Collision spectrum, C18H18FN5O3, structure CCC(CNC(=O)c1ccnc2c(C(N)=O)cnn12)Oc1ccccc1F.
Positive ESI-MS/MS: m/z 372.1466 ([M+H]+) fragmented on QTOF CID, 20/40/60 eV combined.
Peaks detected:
355.120   1.000 <C18H16FN4O3+>, 146.036   0.231, 172.051   0.107, 217.085   0.093, 215.093   0.071, 118.041   0.070, 243.087   0.068 <C12H11N4O2+>
Collision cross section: 188.7
